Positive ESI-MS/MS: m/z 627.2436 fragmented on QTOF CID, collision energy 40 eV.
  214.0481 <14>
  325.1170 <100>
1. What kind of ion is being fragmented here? [2M+Na]+
2. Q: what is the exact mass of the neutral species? 302.1267
3. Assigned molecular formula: C16H18N2O4
4. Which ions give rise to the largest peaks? 325.1170 C16H18N2NaO4+, 214.0481 C10H9NNaO3+
5. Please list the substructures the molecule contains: carboxylic acid; amide; lactam; benzene ring; pyrrolidine
6. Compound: 2-{1-[2-(1-oxo-2,3-dihydro-1H-isoindol-2-yl)acetyl]pyrrolidin-2-yl}acetic acid
7. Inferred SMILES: O=C(O)CC1CCCN1C(=O)CN1Cc2ccccc2C1=O
